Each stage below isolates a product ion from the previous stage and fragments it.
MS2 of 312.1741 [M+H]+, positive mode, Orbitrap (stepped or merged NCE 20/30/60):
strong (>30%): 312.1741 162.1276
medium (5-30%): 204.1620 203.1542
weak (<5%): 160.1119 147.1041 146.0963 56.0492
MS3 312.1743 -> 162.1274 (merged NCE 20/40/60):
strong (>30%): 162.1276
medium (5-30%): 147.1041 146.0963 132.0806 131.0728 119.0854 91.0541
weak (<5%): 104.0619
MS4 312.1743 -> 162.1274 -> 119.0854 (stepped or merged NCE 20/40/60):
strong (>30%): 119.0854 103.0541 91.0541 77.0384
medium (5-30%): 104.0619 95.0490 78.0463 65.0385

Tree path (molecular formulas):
C15H26N3O2S+ -(C4H10N2O2S)-> C11H16N+ -(C2H5N)-> C9H11+
Which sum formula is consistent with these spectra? C15H25N3O2S
Structure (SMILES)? Cc1cc(C)c(N2CCN(S(=O)(=O)N(C)C)CC2)c(C)c1
